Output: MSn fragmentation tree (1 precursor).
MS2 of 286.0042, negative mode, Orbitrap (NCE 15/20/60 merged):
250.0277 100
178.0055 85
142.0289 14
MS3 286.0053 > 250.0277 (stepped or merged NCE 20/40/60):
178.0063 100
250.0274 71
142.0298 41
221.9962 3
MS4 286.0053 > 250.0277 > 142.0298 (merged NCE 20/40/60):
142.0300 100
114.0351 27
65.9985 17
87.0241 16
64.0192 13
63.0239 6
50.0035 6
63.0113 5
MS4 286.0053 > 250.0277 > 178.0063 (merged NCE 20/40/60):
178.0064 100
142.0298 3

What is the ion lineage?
C12H10Cl2NO3- -(ClH)-> C12H9ClNO3- -(C3H5ClO2)-> C9H4NO-
C12H10Cl2NO3- -(ClH)-> C12H9ClNO3- -(C3H4O2)-> C9H5ClNO-
Question: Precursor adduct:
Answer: [M+Cl]-
Question: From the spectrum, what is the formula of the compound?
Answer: C12H10ClNO3
Question: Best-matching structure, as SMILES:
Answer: CCOC(=O)c1[nH]c2ccc(Cl)cc2c1C=O
